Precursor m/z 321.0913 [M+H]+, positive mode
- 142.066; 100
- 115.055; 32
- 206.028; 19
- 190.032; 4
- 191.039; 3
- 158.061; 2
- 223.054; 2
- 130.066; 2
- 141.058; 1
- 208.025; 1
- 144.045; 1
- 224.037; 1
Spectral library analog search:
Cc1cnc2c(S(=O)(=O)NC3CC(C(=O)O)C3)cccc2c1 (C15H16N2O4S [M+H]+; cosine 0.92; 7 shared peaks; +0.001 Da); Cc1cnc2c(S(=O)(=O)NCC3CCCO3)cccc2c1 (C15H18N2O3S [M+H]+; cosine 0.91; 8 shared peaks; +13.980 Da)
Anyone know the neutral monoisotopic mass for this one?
320.0831
Suggest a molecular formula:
C15H16N2O4S
Please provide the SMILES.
Cc1ccc2cccc(S(=O)(=O)NC3CC(C(=O)O)C3)c2n1
Instrument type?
Bruker timsTOF Pro 2
Collision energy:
40 eV
CCS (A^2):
167.3
